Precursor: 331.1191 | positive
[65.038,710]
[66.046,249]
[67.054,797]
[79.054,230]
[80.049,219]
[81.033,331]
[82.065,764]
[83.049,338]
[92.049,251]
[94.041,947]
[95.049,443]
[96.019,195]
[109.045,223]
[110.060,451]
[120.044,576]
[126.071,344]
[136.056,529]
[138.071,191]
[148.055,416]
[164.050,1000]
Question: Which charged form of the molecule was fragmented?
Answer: [M+H]+
Question: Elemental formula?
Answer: C16H15FN4O3
Question: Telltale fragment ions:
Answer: 109.045 = fluorobenzyl
Question: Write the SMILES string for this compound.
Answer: Cc1c(F)cccc1NC(=O)c1cn(CC(O)c2ccco2)nn1
Question: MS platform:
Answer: Orbitrap ID-X
Question: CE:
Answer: NCE 60
